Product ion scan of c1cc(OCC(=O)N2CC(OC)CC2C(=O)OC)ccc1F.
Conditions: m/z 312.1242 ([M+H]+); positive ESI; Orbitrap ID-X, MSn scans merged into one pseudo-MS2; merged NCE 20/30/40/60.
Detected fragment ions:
#1 45.0335(6)
#2 68.0494(20)
#3 75.0228(20)
#4 80.0494(10)
#5 86.0599(8)
#6 95.0291(3)
#7 97.0448(34)
#8 100.0756(21)
#9 109.0447(3)
#10 113.0397(9)
#11 125.0397(46)
#12 144.1019(6)
#13 149.0396(7)
#14 163.0553(3)
#15 172.0967(6)
#16 192.0818(25)
#17 224.1082(33)
#18 252.1028(100)
#19 312.1241(12)
